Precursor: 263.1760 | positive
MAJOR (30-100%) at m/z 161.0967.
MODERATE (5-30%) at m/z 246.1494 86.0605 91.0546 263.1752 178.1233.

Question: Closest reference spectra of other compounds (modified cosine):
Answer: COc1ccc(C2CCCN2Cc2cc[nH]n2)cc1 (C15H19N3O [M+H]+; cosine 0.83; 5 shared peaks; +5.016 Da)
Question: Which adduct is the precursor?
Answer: [M+H]+
Question: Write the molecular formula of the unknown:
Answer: C15H22N2O2
Question: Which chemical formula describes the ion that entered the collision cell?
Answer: C15H23N2O2+
Question: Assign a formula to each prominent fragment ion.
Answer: 246.1494 C15H20NO2+; 161.0967 C11H13O+; 86.0605 C4H8NO+
Question: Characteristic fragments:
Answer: 91.0546 = benzyl/tropylium
Question: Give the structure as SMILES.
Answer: C(CN)CC(=O)NC(c1ccccc1)C1CCCO1
Question: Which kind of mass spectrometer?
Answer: Bruker timsTOF Pro 2
Question: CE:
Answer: 20 eV
Question: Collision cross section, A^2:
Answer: 168.1
